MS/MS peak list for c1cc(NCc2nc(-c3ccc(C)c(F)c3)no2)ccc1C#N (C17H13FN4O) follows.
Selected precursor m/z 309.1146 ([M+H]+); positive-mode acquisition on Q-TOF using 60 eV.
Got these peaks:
75.024 4
76.019 2
76.032 7
77.040 52
78.035 26
83.030 6
102.035 31
103.042 39
104.050 54
109.046 19
110.054 5
124.057 3
129.045 4
130.041 3
131.061 100
136.045 10
Ion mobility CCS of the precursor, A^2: 185.6
